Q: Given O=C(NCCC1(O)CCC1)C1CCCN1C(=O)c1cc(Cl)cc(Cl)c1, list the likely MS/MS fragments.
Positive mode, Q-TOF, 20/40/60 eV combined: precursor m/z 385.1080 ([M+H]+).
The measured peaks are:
     Mass  Relative Annotation
=============================
 144.9610       142  C6H3Cl2+
 172.9565      1000 C7H3Cl2O+
 242.0142       466 C11H10Cl2NO+
 270.0088       361 C12H10Cl2NO2+
 287.0358        38 C12H13Cl2N2O2+
 367.0986       237 C18H21Cl2N2O2+
Ion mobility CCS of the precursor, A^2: 194.0
